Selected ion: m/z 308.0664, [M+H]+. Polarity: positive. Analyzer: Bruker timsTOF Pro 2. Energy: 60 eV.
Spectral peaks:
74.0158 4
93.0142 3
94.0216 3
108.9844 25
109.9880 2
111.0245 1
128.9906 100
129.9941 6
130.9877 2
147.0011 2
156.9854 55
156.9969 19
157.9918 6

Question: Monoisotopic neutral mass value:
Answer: 307.0587
Question: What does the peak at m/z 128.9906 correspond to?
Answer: C6H3ClF+
Question: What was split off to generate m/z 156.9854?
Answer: C6H11F2NO
Question: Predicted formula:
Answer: C13H13ClF3NO2
Question: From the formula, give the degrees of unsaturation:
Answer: 6
Question: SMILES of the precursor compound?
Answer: c1cc(F)c(C(=O)N2CCC(O)(C(F)F)CC2)cc1Cl
Question: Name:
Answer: 1-(5-chloro-2-fluorobenzoyl)-4-(difluoromethyl)piperidin-4-ol
